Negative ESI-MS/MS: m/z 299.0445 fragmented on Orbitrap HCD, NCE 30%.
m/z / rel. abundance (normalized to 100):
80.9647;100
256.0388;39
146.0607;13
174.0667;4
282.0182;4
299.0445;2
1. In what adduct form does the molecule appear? [M-H]-
2. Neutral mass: 300.0528
3. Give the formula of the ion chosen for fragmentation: C10H11N4O5S-
4. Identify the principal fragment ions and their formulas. 282.0182 C10H8N3O5S-, 256.0388 C9H10N3O4S-, 174.0667 C9H8N3O-, 146.0607 C9H8NO-, 80.9647 HO3S-
5. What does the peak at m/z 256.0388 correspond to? C9H10N3O4S-
6. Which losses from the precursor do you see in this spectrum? H3N (ammonia) to 282.0182; CHNO (isocyanic acid) to 256.0388
7. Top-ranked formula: C10H12N4O5S
8. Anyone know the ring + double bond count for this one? 7
9. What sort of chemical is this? Indoles and derivatives
10. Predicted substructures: phenol; aniline nitrogen; sulfonic acid; urea; benzene ring
11. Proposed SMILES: CN1c2cc(O)c(N=NC(N)=O)cc2CC1S(=O)(=O)O
12. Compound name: Carbazochrome sulfonic acid
